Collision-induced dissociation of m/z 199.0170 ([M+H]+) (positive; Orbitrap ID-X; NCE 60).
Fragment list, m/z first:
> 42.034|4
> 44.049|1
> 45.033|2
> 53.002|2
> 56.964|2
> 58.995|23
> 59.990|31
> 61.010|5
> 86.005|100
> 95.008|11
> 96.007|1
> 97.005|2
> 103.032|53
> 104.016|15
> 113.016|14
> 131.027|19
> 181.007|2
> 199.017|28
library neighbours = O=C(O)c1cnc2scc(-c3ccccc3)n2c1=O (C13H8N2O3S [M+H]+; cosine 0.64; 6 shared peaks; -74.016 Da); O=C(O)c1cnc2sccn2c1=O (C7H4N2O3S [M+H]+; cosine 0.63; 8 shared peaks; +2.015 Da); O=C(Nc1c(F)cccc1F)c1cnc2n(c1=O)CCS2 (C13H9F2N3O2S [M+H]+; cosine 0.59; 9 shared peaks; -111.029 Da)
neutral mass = 198.0099
formula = C7H6N2O3S
smiles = O=C(O)c1cnc2n(c1=O)CCS2
